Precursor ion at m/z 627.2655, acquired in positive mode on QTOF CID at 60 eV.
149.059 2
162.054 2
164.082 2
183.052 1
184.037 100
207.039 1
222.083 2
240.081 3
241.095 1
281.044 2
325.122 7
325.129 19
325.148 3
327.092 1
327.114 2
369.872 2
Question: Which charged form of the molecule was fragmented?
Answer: [2M+Na]+
Question: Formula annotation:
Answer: C15H18N4O3
Question: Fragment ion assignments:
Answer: 184.037 C9H7NNaO2+
Question: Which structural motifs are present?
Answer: amide; pyridine
Question: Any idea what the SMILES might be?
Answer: Cc1noc(C(C)(C)NC(=O)c2cc3c([nH]c2=O)CCC3)n1
Question: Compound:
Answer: N-[2-(3-methyl-1,2,4-oxadiazol-5-yl)propan-2-yl]-2-oxo-1H,2H,5H,6H,7H-cyclopenta[b]pyridine-3-carboxamide
